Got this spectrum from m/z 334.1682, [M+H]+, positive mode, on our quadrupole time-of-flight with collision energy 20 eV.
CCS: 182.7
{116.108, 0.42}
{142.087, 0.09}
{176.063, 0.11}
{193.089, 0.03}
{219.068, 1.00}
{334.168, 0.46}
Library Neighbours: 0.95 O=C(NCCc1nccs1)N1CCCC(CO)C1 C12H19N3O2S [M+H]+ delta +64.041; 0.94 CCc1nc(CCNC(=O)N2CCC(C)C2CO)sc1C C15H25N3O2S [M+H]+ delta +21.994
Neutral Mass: 333.1601
Formula: C16H20FN5O2
Groups: urea; benzene ring; morpholine; aryl fluoride
Smiles: CC1(C)CN(C(=O)NCc2nc(-c3ccc(F)cc3)n[nH]2)CCO1
Name: N-{[3-(4-fluorophenyl)-1H-1,2,4-triazol-5-yl]methyl}-2,2-dimethylmorpholine-4-carboxamide
